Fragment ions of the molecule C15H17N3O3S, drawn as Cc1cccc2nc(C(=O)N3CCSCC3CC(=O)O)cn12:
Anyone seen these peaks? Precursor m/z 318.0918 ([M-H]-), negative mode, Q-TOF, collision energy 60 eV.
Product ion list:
strong (>30%): 73.0115 [C3H5S-] 131.0612 [C8H7N2-]
medium (5-30%): 90.0347
CCS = 175.5
